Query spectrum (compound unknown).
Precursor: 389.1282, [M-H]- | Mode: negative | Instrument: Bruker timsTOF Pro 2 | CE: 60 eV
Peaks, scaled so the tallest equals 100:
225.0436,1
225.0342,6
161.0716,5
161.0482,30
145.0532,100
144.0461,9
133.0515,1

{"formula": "C18H22N4O4S", "smiles": "Cn1cc(C2CN(S(=O)(=O)c3ccc4c(c3)CCC(=O)N4)CC2CO)cn1"}
